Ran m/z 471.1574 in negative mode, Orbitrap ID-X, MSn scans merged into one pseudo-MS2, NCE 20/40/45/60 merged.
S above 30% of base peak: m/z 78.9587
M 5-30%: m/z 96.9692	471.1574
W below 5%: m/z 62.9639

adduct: [M-H]-
formula: C22H30FO8P
diagnostic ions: 96.9692 = dihydrogen phosphate; 78.9587 = metaphosphate
class: Lipids and lipid-like molecules > Steroids and steroid derivatives > Pregnane steroids
smiles: CC1CC2C3CCC4=CC(=O)C=CC4(C)C3(F)C(O)CC2(C)C1(O)C(=O)COP(=O)(O)O
